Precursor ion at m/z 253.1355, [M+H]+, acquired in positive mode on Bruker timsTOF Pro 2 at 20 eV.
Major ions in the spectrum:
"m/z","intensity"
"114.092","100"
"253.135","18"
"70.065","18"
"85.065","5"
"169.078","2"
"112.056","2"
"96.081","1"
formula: C13H17FN2O2
smiles: O=C(CNCC1CCCO1)Nc1ccc(F)cc1
name: N-(4-fluorophenyl)-2-{[(oxolan-2-yl)methyl]amino}acetamide
